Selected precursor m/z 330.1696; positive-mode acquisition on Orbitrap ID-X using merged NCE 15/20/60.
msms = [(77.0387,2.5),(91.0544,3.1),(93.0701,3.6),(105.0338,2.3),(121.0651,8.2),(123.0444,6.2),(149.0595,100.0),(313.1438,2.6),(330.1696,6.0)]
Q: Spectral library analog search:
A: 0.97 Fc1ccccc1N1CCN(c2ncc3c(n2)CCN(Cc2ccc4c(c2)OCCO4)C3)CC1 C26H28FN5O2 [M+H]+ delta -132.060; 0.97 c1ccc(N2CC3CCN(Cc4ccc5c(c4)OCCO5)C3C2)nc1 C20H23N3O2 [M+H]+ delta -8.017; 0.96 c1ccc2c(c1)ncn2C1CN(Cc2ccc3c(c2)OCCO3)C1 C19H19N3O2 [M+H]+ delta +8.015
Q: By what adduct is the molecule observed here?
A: [M+H]+
Q: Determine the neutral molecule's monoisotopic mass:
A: 329.1627
Q: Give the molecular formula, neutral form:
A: C19H23NO4
Q: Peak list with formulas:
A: 149.0595 C9H9O2+, 123.0444 C7H7O2+, 121.0651 C8H9O+, 93.0701 C7H9+, 91.0544 C7H7+
Q: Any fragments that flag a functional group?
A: 121.0651 = methoxybenzyl, 91.0544 = benzyl/tropylium, 77.0387 = phenyl
Q: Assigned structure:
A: O(C)c1ccc(CCNCc2ccc3c(c2)OCCO3)cc1OC
